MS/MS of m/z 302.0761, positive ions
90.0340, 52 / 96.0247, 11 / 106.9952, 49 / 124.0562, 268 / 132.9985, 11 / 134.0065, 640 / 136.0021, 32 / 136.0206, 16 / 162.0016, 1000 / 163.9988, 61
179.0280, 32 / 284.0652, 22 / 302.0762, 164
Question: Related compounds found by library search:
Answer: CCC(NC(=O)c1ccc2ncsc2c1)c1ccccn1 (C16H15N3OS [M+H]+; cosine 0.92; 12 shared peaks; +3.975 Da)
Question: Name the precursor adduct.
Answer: [M+H]+
Question: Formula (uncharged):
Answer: C15H12FN3OS
Question: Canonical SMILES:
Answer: CC(NC(=O)c1ccc2ncsc2c1)c1ncccc1F
Question: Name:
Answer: N-[(1R)-1-(3-fluoropyridin-2-yl)ethyl]-1,3-benzothiazole-6-carboxamide
Question: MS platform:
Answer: Bruker timsTOF Pro 2
Question: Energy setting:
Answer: 20/40/60 eV combined
Question: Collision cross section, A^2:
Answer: 168.1
